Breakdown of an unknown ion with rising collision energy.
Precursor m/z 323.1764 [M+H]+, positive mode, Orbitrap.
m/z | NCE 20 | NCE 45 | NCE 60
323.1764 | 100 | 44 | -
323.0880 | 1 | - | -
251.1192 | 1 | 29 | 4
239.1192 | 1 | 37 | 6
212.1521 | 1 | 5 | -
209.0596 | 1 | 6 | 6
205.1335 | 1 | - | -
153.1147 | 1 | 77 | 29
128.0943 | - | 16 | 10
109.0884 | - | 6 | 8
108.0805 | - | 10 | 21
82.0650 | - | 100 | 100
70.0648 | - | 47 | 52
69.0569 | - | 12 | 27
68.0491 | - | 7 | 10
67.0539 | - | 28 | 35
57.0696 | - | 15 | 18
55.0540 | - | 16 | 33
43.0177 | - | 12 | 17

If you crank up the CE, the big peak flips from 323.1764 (C17H24FN2O3+) to 82.0650 (C5H8N+).
fragments: 251.1192 C13H16FN2O2+, 239.1192 C12H16FN2O2+, 153.1147 C9H15NO+, 128.0943 C6H12N2O+, 108.0805 C7H10N+, 82.0650 C5H8N+, 70.0648 C4H8N+, 69.0569 C4H7N+
formula: C17H23FN2O3
smiles: O=C(COc1ccc(F)cc1)NC1CCN(C2CCOCC2)C1
name: 2-(4-Fluorophenoxy)-N-[1-(oxan-4-yl)pyrrolidin-3-yl]acetamide
